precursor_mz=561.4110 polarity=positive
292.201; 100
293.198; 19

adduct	[2M+Na]+
formula	C14H27N3O2
instrument	Bruker timsTOF Pro 2
collision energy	60 eV
ccs	248.2
